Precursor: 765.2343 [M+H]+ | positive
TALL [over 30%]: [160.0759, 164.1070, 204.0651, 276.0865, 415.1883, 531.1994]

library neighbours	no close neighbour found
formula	C34H40N2O18
rdbe	16
class	Organic acids and derivatives > Carboxylic acids and derivatives > Amino acids, peptides, and analogues
groups	ester, aniline nitrogen, benzene ring
smiles	CC(=O)OCOC(=O)CN(CC(=O)OCOC(C)=O)c1ccccc1OCCOc1ccccc1N(CC(=O)OCOC(C)=O)CC(=O)OCOC(C)=O
name	Bapta-am
instrument	Orbitrap ID-X
collision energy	30% (normalized)
